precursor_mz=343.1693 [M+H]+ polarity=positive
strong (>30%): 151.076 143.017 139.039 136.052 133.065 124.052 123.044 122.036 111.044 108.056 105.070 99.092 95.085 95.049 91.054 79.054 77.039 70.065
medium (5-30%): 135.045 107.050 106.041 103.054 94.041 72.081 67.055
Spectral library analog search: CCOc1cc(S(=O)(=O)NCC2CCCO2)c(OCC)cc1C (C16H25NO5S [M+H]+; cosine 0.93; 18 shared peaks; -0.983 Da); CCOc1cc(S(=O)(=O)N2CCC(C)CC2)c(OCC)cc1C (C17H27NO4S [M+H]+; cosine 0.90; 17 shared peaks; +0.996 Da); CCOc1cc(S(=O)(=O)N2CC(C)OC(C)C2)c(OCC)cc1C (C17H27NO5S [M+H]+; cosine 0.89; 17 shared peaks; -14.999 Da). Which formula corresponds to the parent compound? C16H26N2O4S. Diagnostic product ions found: 77.039 = phenyl. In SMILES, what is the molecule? CCOc1cc(S(=O)(=O)N2CCN(C)CC2)c(OCC)cc1C. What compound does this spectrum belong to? 1-(2,5-diethoxy-4-methylbenzenesulfonyl)-4-methylpiperazine. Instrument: Bruker timsTOF Pro 2. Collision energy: 60 eV. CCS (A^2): 182.6.
